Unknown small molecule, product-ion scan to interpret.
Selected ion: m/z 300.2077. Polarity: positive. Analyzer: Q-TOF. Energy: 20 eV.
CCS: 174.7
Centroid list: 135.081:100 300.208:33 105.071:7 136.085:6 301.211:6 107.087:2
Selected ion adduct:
[M+H]+
Which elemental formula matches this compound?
C18H25N3O
Identify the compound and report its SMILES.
COc1ccc(C)cc1CN1CCC(c2ccnn2C)CC1
